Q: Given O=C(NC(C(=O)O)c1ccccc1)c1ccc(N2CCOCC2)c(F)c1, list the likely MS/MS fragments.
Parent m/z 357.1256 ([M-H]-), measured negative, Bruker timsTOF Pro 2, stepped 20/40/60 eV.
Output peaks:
313.1344:999[C18H18FN2O2-] 180.0821:290 160.0811:32 160.0766:136[C10H10NO-] 142.0646:26[C10H8N-] 132.0462:59 130.0682:29 130.0650:85[C9H8N-] 116.0499:29[C8H6N-] 104.0512:59 91.0214:50 91.0188:197
CCS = 197.0
